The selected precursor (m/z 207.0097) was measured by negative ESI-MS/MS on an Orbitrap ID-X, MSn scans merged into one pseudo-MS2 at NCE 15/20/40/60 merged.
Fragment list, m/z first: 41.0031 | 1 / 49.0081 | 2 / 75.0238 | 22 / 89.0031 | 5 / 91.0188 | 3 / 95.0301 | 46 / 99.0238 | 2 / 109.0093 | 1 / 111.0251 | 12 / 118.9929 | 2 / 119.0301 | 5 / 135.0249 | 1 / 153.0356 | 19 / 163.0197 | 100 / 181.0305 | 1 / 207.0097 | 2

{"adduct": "[M-H]-", "neutral_mass": "208.0172", "neutral_losses": "CO2 (carbon dioxide) to 163.0197", "formula": "C10H5FO4", "rdbe": "8", "smiles": "O=C(O)c1cc(=O)c2ccc(F)cc2o1"}
